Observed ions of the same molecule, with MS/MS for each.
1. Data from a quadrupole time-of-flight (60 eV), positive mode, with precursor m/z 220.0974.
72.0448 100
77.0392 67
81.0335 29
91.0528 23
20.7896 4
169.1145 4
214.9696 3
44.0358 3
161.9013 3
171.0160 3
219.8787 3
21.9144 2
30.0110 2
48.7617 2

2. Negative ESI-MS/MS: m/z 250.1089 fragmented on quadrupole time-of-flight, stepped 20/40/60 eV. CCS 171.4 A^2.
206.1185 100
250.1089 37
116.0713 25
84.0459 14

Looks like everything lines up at 251.1163 from 220.0974 as [M+H-CH3OH]+, 251.1162 from 250.1089 as [M-H]- neutral.
- Deduce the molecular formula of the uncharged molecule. C13H17NO4
- Peak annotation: from the [M-H]- precursor, 206.1185 C12H16NO2-, 116.0713 C5H10NO2-, 84.0459 C4H6NO-
- Tentative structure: c1(CNC(=O)C(C)(C)OC)ccc(C(=O)O)cc1
